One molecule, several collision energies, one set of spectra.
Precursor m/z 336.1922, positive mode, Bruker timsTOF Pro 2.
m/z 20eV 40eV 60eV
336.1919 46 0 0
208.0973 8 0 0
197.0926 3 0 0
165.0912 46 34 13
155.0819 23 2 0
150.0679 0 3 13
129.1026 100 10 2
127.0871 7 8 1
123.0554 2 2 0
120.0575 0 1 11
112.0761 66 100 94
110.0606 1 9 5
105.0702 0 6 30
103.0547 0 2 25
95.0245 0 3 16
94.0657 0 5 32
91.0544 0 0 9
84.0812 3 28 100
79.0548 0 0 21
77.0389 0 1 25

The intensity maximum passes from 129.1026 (C6H13N2O+) at low energy to 84.0812 (C5H10N+) at high energy.
Which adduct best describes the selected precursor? [M+H]+. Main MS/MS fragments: 165.0912 C10H13O2+; 155.0819 C7H11N2O2+; 150.0679 C7H8N3O+; 129.1026 C6H13N2O+; 112.0761 C6H10NO+; 105.0702 C8H9+; 103.0547 C8H7+; 94.0657 C6H8N+. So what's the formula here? C17H25N3O4. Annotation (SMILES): COc1ccc(CCNC(=O)N2CCC(C(N)=O)CC2)c(OC)c1.
